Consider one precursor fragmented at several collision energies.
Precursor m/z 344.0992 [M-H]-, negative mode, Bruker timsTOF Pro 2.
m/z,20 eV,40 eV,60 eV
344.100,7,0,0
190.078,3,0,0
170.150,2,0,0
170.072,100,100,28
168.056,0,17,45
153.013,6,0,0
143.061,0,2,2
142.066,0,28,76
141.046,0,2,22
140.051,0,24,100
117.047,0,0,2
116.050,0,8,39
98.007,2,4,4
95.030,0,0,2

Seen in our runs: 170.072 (C10H8N3-) tops the low-energy scan, 140.051 (C10H6N-) tops the high-energy scan.
Question: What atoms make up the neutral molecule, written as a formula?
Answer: C16H16FN5OS
Question: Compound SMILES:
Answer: Cc1csc(CNC(=O)Nc2ccnn2Cc2ccccc2F)n1
Question: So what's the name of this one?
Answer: 1-{1-[(2-fluorophenyl)methyl]-1H-pyrazol-5-yl}-3-[(4-methyl-1,3-thiazol-2-yl)methyl]urea
